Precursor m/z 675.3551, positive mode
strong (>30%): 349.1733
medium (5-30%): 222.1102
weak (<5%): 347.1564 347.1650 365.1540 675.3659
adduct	[2M+Na]+
formula	C16H26N2O5
fragments	349.1733 C16H26N2NaO5+, 222.1102 C10H17NNaO3+
smiles	CCCC(=O)N1CCCC(C(=O)N2CCOCC2CC(=O)O)C1
instrument	Bruker timsTOF Pro 2
collision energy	20/40/60 eV combined
ccs	249.6
